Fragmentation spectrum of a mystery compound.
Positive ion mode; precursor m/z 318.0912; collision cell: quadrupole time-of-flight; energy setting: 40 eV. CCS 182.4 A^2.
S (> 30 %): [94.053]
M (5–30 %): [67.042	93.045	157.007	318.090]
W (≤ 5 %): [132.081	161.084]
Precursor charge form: [M+H]+. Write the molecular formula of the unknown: C15H15N3O3S. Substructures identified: lactam; sulfonamide; benzene ring; pyridine. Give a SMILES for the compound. O=C1CCCc2cc(S(=O)(=O)Nc3cccnc3)ccc2N1.
